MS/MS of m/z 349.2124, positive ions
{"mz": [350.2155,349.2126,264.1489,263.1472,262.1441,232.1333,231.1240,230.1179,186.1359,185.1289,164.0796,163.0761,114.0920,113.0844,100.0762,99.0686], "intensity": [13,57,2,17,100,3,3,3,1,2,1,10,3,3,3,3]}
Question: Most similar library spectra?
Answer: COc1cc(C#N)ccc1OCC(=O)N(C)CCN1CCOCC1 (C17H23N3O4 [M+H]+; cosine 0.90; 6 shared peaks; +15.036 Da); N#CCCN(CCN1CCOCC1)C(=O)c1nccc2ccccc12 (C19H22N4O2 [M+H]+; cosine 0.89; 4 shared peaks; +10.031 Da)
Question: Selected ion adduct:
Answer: [M+H]+
Question: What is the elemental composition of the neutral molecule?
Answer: C19H28N2O4
Question: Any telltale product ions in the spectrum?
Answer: 100.0762 = methylene-morpholinium
Question: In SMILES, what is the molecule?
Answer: CC=Cc1ccc(OCC(=O)N(C)CCN2CCOCC2)c(OC)c1
Question: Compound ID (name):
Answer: 2-[2-methoxy-4-(prop-1-en-1-yl)phenoxy]-N-methyl-N-[2-(morpholin-4-yl)ethyl]acetamide
Question: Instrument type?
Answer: Bruker timsTOF Pro 2
Question: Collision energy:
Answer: 20 eV
Question: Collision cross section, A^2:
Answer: 179.0
